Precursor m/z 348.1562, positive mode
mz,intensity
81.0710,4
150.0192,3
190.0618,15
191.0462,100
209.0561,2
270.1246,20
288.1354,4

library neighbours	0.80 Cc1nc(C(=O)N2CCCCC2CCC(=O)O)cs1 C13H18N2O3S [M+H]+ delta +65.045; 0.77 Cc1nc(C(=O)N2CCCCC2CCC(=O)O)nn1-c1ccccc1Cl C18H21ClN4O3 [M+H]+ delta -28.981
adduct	[M+H]+
neutral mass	347.1481
formula	C17H21N3O5
fragments	270.1246 C15H16N3O2+; 191.0462 C9H7N2O3+; 190.0618 C9H8N3O2+
smiles	C1CCCC(NC(=O)c2c(C)oc3ncn(C)c(=O)c23)(C(=O)OC)C1
instrument	Bruker timsTOF Pro 2
collision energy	40 eV
ccs	178.2
